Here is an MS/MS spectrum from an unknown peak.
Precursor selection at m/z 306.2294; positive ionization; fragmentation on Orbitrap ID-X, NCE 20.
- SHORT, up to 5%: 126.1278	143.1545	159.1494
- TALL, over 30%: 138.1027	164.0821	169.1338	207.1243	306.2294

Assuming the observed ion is [M+H]+, M is 306.2294 - 1.0073 = 305.2221 Da.
5 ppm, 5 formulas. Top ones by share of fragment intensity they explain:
C16H27N5O +1.8 ppm, 100%
C13H28FN5O2 -1.9 ppm, 18%
C16H35NS2 +3.4 ppm, 46%
m/z 164.0821 unexplained by C16H35NS2; explained by C16H27N5O as C8H10N3O+.
C16H27N5O explains the most fragment signal, so it is taken as the formula (+1.8 ppm, 6 rings plus double bonds).
Here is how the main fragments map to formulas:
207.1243 C10H15N4O+, loss of C6H13N
169.1338 C9H17N2O+, loss of C7H11N3
164.0821 C8H10N3O+, loss of C8H18N2
143.1545 C8H19N2+, loss of C8H9N3O
138.1027 C7H12N3+, loss of C9H16N2O
Conclusion: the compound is Cc1nn2c(c1C(=O)NCCN1CCCC(C)C1)NCCC2, formula C16H27N5O.
